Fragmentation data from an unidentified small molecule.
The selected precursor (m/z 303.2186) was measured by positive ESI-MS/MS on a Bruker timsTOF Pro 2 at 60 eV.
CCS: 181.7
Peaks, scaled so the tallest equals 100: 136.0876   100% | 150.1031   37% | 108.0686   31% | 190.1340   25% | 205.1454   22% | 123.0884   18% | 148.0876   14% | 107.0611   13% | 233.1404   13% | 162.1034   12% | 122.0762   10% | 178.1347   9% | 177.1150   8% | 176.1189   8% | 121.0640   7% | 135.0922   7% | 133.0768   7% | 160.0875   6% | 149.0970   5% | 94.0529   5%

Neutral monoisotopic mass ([M+H]+): 303.2186 - 1.0073 = 302.2113 Da
Mass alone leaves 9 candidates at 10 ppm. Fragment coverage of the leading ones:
C14H27FN4O2 -1.6 ppm, 17%
C17H26N4O +2.2 ppm, 92%
C10H23FN10 +7.3 ppm, 75%
C14H30N4OS -9.0 ppm, 13%
Unlike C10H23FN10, C17H26N4O can explain m/z 149.0970, namely as C10H13O+.
The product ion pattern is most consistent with C17H26N4O (mass error +2.2 ppm, RDBE 7).
Subformula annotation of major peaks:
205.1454 C11H17N4+, loss of C6H10O
190.1340 C11H16N3+, loss of C6H11NO
150.1031 C8H12N3+, loss of C9H15NO
136.0876 C7H10N3+, loss of C10H17NO
108.0686 C6H8N2+, loss of C11H19N2O
Fragment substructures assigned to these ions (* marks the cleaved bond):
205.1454 *NC1CCN(c2cc(CC)ncn2)CC1
190.1340 *C1CCN(c2cc(CC)ncn2)CC1
108.0686 *c1cc(CC)ncn1
In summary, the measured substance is C=CC(C)(C)C(=O)NC1CCN(c2cc(CC)ncn2)CC1, of composition C17H26N4O.
